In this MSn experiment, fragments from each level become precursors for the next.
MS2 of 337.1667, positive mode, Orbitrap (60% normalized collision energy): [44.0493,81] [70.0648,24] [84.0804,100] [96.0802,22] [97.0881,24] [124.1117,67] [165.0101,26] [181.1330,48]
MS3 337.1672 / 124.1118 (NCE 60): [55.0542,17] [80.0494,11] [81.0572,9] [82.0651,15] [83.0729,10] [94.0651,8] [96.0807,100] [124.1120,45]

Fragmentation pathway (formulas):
C18H26ClN2O2+, minus C10H12ClNO2 gives C8H14N+
ADDUCT	[M+H]+
FORMULA	C18H25ClN2O2
SMILES	CN1CCCC1C1CCCN1C(=O)CC(O)c1ccc(Cl)cc1
